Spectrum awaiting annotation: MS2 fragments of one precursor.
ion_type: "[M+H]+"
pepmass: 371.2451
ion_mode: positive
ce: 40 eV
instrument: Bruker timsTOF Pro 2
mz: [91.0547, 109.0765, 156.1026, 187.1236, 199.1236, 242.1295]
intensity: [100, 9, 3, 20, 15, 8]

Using [M+H]+, the arithmetic 371.2451 - 1.0073 gives 370.2378 Da for M.
Mass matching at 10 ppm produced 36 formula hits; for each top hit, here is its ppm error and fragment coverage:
C21H30N4O2 +2.6 ppm, 100%
C26H30N2 -8.3 ppm, 93%
C17H26N10 +9.8 ppm, 98%
Second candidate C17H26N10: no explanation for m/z 156.1026. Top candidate C21H30N4O2: C8H14NO2+.
Chosen: C21H30N4O2. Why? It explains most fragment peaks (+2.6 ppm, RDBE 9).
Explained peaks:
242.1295 C14H16N3O+, loss of C7H15NO
199.1236 C13H15N2+, loss of C8H16N2O2
187.1236 C12H15N2+, loss of C9H16N2O2
156.1026 C8H14NO2+, loss of C13H17N3
109.0765 C6H9N2+, loss of C15H22N2O2
91.0547 C7H7+, loss of C14H24N4O2; benzyl/tropylium
The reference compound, Cc1nn(Cc2ccccc2)c(C)c1CNC(=O)N1CC(C)OC(C)(C)C1, has the formula C21H30N4O2.
